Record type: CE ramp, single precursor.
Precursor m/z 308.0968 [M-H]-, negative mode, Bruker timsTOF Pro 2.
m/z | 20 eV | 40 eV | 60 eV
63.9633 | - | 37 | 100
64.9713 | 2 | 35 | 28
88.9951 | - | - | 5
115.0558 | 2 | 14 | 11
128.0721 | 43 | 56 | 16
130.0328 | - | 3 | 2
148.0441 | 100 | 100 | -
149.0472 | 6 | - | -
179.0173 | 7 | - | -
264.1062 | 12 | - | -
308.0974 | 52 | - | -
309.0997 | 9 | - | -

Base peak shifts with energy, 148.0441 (C5H10NO2S-) first, then 63.9633 (O2S-) at the top of the ramp.
- Fragment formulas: 264.1062 C14H18NO2S-; 148.0441 C5H10NO2S-; 128.0721 C6H10NO2-; 115.0558 C9H7-; 64.9713 HO2S-; 63.9633 O2S-
- Identify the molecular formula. C15H19NO4S
- Which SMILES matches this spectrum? O=C(O)C1CCCN(S(=O)(=O)C2Cc3ccccc3C2)C1
